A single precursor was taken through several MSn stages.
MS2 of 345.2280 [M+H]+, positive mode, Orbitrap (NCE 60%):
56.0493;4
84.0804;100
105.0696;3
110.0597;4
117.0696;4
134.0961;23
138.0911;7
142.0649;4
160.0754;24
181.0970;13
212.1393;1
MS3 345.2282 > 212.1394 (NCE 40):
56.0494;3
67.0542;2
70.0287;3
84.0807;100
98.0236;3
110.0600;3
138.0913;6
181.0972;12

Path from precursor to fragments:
C19H29N4O2+ -(C9H11N)-> C10H18N3O2+
Proposed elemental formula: C19H28N4O2
Q: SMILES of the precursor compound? C(CC(=O)N1CCCC(NC)C1)NC(=O)N1CCc2ccccc2C1
